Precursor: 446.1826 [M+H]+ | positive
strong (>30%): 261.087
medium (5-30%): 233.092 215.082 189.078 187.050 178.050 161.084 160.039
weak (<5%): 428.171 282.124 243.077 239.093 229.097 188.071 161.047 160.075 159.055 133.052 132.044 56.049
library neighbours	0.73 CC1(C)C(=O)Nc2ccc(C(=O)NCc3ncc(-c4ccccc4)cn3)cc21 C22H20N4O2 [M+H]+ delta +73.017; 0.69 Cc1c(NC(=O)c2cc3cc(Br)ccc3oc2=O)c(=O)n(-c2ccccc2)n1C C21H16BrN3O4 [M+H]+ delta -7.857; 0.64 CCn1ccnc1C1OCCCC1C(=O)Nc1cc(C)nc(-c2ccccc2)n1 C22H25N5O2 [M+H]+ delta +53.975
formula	C24H23N5O4
fragments	428.171 C24H22N5O3+, 215.082 C12H11N2O2+, 187.050 C10H7N2O2+
groups	amide; benzene ring; pyrazole
smiles	n1c(C(=O)Nc2c(C)n(C)n(-c3ccccc3)c2=O)c(=O)ccn1-c1ccc(OCC)cc1
instrument	Orbitrap ID-X
collision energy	NCE 45
